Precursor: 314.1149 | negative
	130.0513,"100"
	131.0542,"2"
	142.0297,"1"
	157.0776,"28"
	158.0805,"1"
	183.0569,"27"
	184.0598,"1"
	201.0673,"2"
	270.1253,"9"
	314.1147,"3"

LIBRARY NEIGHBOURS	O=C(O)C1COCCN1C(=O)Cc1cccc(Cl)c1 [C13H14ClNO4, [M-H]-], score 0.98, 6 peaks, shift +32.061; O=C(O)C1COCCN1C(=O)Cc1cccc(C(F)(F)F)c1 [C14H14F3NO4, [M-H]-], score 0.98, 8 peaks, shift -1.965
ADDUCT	[M-H]-
FORMULA	C16H17N3O4
FRAGMENTS	270.1253 C15H16N3O2-, 183.0569 C11H7N2O-, 157.0776 C10H9N2-, 130.0513 C5H8NO3-
SMILES	O=C(O)C1COCCN1C(=O)Cc1ccc(-n2cccn2)cc1
NAME	4-{2-[4-(1H-pyrazol-1-yl)phenyl]acetyl}morpholine-3-carboxylic acid
INSTRUMENT	Bruker timsTOF Pro 2
COLLISION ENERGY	20/40/60 eV combined
CCS	180.6
